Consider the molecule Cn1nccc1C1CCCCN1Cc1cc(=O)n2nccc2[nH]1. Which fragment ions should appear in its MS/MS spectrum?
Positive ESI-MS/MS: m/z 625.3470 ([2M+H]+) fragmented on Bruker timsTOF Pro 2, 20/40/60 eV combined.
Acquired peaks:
149.1074 , 0.14 C9H13N2+
165.0767 , 0.06 C7H9N4O+
177.0770 , 0.02 C8H9N4O+
217.1073 , 0.05 C11H13N4O+
230.1288 , 0.10
313.1779 , 1.00 C16H21N6O+
CCS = 237.2
